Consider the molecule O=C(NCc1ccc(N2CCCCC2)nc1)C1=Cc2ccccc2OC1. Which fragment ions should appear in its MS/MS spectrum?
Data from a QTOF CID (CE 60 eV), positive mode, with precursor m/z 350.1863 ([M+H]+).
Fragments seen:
175.1235[100] | 162.0668[58] | 107.0608[41] | 216.1136[37] | 218.1294[36] | 115.0547[36] | 188.0825[29] | 120.0750[27]
CCS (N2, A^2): 196.7
